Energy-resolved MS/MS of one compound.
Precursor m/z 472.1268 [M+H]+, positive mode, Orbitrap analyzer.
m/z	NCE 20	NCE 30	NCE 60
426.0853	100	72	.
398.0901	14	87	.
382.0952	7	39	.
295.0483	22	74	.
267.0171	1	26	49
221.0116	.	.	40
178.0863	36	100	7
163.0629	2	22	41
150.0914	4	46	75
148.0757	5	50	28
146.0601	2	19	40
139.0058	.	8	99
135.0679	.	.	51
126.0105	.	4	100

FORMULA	C23H22ClN3O6
SMILES	CCOC(=O)c1nn(-c2ccccc2Cl)c(=O)cc1OCC(=O)Nc1cc(C)ccc1OC
